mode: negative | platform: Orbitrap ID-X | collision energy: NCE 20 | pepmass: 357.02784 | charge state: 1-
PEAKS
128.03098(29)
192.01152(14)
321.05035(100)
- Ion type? [M+Cl]-
- Formula, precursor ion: C15H12ClF2N2O2S-
- Fragment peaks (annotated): 321.05035 C15H11F2N2O2S-, 192.01152 C9H6NO2S-
- Elemental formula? C15H12F2N2O2S
- Propose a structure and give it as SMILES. c1(F)cc(F)cc(NC(=S)NCc2ccc3c(c2)OCO3)c1
